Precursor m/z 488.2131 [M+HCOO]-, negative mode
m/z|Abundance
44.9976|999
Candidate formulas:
C20H28F3N5O3 (+1.1 ppm), C14H30FN7O8 (+2.0 ppm), C16H35FN5O4PS (+4.0 ppm), C20H37ClF2NO3P (-4.2 ppm); 57 CHNOPSFCl formulas within 5 ppm
What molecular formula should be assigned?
C20H28F3N5O3
Which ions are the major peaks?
44.9976 CHO2-
Total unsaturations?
8
Which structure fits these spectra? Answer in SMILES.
Cc1nc(N2CCN(C(=O)C3CCCN3C(=O)OC(C)(C)C)CC2)cc(C(F)(F)F)n1
Instrument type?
Orbitrap ID-X
CE:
NCE 20%
